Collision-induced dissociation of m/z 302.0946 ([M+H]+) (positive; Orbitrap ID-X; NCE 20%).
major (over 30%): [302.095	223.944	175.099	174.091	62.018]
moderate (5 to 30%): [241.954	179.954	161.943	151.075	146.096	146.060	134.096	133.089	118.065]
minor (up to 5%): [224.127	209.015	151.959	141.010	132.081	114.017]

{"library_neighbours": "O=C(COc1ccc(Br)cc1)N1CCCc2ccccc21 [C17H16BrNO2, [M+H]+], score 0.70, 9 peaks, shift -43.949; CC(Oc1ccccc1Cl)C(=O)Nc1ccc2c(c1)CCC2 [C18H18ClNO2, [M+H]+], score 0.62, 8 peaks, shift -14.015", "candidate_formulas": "C17H16ClNO2 (+1.2 ppm), C8H12FN9OS (+1.2 ppm), C15H15N3O2S (-3.9 ppm), C13H14F3N3S (+4.2 ppm), C13H9F2N7 (-4.7 ppm); 21 CHNOPSFCl formulas within 5 ppm", "formula": "C17H16ClNO2", "fragments": "175.099 C11H13NO+; 174.091 C11H12NO+; 146.096 C10H12N+; 146.060 C9H8NO+; 141.010 C7H6ClO+; 134.096 C9H12N+; 133.089 C9H11N+; 118.065 C8H8N+", "smiles": "O=C(COc1ccccc1Cl)N1CCCc2ccccc21"}
